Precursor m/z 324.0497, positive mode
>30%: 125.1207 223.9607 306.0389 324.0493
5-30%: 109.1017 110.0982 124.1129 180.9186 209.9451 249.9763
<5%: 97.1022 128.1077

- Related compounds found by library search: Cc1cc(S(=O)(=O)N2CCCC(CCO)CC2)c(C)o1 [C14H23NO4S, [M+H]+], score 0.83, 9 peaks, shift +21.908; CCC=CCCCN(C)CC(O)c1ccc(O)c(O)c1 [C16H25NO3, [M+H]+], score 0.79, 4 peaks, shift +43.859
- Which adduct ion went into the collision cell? [M+H]+
- Monoisotopic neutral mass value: 323.0417
- Chemical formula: C12H18ClNO3S2
- Which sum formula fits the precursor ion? C12H19ClNO3S2+
- Assigned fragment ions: 306.0389 C12H17ClNO2S2+, 249.9763 C8H9ClNO2S2+, 223.9607 C6H7ClNO2S2+, 209.9451 C5H5ClNO2S2+, 180.9186 C4H2ClO2S2+, 125.1207 C8H15N+, 124.1129 C8H14N+, 109.1017 C8H13+
- Precursor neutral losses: H2O (water) to 306.0389
- Structure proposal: O=S(=O)(c1sccc1Cl)N1CCCC(CCO)CC1
- Which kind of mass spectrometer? Bruker timsTOF Pro 2
- Energy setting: 20 eV
- Collision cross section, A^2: 162.5
